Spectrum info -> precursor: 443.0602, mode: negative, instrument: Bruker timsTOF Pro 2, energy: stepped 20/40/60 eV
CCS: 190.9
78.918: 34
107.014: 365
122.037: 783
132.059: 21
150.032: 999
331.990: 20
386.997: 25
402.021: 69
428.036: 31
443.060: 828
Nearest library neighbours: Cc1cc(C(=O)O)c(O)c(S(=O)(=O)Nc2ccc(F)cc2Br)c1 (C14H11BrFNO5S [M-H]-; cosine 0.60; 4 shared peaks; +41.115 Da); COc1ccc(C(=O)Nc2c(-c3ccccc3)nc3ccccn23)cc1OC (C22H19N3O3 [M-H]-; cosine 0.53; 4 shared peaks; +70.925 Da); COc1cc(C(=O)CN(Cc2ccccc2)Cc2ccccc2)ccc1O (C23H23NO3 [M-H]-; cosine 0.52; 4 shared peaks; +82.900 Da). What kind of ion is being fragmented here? [M-H]-. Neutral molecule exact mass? 444.0685. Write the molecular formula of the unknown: C21H21BrN2O4. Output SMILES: O(C)c1cc(C(=O)N2CCNC(=O)C2c2ccc(Br)cc2)ccc1OCC=C. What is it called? 3-(4-bromophenyl)-4-[3-methoxy-4-(prop-2-en-1-yloxy)benzoyl]piperazin-2-one.
